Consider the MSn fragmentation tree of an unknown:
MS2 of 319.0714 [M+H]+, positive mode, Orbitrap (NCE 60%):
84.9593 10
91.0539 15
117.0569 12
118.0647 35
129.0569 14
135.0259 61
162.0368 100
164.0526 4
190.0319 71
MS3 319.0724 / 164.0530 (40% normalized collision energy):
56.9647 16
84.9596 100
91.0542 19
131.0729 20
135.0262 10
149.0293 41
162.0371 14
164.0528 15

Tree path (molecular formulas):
C13H14F3N2O2S+, minus C4H4F3NO2 gives C9H10NS+
Question: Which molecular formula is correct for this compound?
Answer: C13H13F3N2O2S
Question: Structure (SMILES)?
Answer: Cc1ccc(-c2c[nH]cc2C(=O)NCC(O)C(F)(F)F)s1
